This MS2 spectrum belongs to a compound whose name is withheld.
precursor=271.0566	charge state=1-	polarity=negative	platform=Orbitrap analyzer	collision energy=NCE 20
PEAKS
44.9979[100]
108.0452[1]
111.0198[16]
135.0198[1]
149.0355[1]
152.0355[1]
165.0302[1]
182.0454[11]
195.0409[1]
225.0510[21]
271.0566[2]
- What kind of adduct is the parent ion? [M+HCOO]-
- Ion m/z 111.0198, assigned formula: C4H3N2O2-
- NEUTRAL_LOSSES: CH2O2 (formic acid from the adduct) to 225.0510
- What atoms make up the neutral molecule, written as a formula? C9H10N2O5
- Equivalents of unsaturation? 6
- Elucidated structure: O=c1ccn2c(n1)OC1C(O)C(CO)OC12
